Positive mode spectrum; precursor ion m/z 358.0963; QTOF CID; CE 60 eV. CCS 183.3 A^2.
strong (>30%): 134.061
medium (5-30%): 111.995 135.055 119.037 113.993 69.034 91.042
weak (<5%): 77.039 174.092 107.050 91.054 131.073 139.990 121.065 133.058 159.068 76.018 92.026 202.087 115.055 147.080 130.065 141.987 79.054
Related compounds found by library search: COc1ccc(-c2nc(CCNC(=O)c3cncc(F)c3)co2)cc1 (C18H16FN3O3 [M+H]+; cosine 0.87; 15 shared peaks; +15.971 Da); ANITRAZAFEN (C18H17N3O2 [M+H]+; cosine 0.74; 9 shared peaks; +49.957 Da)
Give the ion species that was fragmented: [M+H]+
Formula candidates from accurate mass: C18H16ClN3O3 (+2.8 ppm), C13H21F2NO4S2 (+2.8 ppm), C11H18F3N5OS2 (-4.1 ppm), C10H21Cl2N7OS (-4.2 ppm), C10H13FN9O3P (+7.6 ppm); 102 CHNOPSFCl formulas within 10 ppm
Anyone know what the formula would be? C18H16ClN3O3
Translate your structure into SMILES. COc1ccc(-c2nc(CCNC(=O)c3cc(Cl)ccn3)co2)cc1
What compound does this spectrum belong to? 4-chloro-N-{2-[2-(4-methoxyphenyl)-1,3-oxazol-4-yl]ethyl}pyridine-2-carboxamide
